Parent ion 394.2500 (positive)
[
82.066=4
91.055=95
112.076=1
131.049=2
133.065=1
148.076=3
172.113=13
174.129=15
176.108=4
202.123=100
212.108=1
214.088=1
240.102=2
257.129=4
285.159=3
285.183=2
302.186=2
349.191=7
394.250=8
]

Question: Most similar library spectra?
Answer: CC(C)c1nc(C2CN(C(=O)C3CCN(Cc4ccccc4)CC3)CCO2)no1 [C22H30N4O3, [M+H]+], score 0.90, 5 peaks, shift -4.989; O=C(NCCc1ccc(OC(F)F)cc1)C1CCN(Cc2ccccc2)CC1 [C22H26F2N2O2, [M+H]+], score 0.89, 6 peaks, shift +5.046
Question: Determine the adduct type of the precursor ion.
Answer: [M+H]+
Question: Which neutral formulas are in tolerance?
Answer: C24H31N3O2 (+2.8 ppm), C16H36ClN7S (-3.6 ppm), C17H36FN5S2 (+7.9 ppm), C18H36FN3O3S (-8.7 ppm), C19H40NO3PS (-10.0 ppm); 37 CHNOPSFCl formulas within 10 ppm
Question: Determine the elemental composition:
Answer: C24H31N3O2
Question: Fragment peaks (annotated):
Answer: 349.191 C22H25N2O2+, 257.129 C15H17N2O2+, 202.123 C13H16NO+, 176.108 C11H14NO+, 174.129 C12H16N+, 172.113 C12H14N+, 91.055 C7H7+, 82.066 C5H8N+
Question: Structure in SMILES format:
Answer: CN(C)C(=O)c1cccc(CCNC(=O)C2CCN(Cc3ccccc3)CC2)c1
Question: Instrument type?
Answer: Bruker timsTOF Pro 2
Question: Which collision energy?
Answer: 40 eV
Question: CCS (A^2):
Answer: 192.1
